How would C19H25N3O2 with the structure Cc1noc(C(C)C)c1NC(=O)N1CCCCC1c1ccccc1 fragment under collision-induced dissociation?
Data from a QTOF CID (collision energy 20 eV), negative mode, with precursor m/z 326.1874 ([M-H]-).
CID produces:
strong (>30%): 126.056 326.188 [C19H24N3O2-]
medium (5-30%): 98.062 [C5H8NO-] 125.049 138.080 [C7H10N2O-] 166.075 [C8H10N2O2-] 213.103 242.106 [C14H14N2O2-] 282.197 [C18H24N3-]
weak (<5%): 137.096 160.113 [C11H14N-] 207.150 285.161 [C17H21N2O2-]
